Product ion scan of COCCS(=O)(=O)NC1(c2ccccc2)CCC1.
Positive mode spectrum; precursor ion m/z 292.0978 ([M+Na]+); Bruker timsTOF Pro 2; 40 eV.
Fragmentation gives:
91.0552/47 C7H7+;
92.0578/24;
97.0635/5;
103.0551/52 C8H7+;
115.0550/10;
116.0616/15 C9H8+;
128.0641/13;
129.0737/4;
131.0856/100 C10H11+;
147.0673/8
CCS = 161.6
